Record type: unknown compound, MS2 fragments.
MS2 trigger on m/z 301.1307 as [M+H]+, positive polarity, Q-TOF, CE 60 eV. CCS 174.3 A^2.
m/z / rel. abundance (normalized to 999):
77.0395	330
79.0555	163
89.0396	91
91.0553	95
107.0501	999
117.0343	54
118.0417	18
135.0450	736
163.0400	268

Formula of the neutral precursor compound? C15H16N4O3
Write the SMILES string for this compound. Cc1cc(C(=O)O)ccc1C(=O)N1CCCn2nncc2C1
